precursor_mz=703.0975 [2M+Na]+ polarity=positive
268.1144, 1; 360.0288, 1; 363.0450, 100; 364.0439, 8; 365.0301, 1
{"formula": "C14H16N2O4S2", "instrument": "Bruker timsTOF Pro 2", "collision_energy": "20/40/60 eV combined", "ccs": "236.6"}
